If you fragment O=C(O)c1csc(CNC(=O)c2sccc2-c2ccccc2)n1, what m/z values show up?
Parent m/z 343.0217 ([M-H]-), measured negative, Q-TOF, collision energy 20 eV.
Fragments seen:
**+++ over 30%** 265.0450	299.0322
**++ 5 to 30%** 166.0667	239.0659	258.0051	271.0369
**+ up to 5%** 226.0330
